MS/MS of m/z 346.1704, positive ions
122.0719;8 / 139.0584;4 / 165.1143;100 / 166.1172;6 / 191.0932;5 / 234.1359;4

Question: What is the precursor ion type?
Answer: [M+H]+
Question: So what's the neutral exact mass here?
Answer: 345.1623
Question: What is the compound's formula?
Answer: C17H23N5OS
Question: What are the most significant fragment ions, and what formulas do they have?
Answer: 191.0932 C9H11N4O+, 165.1143 C8H13N4+, 122.0719 C6H8N3+
Question: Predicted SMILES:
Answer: Cc1ccc(CC(C)NC(=O)N2CCN(c3cnccn3)CC2)s1
Question: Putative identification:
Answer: N-[1-(5-methylthiophen-2-yl)propan-2-yl]-4-(pyrazin-2-yl)piperazine-1-carboxamide
Question: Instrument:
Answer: Bruker timsTOF Pro 2
Question: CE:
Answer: 20 eV
Question: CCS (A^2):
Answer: 173.9
